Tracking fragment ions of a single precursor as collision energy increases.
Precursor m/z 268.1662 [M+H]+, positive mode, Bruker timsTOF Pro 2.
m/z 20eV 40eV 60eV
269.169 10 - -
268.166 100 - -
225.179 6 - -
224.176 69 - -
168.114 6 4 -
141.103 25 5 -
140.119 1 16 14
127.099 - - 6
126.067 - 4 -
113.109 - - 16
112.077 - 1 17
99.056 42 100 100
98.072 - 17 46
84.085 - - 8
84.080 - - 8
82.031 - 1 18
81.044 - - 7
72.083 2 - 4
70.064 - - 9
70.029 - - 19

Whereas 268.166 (C13H22N3O3+) is the most intense fragment under gentle conditions, 99.056 (C4H7N2O+) prevails under harsh ones.
1. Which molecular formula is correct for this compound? C13H21N3O3
2. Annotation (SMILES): CC(C)N1CCC(n2nc(C(C)(C)C)oc2=O)C1=O
3. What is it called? 5-tert-butyl-3-[2-oxo-1-(propan-2-yl)pyrrolidin-3-yl]-2,3-dihydro-1,3,4-oxadiazol-2-one
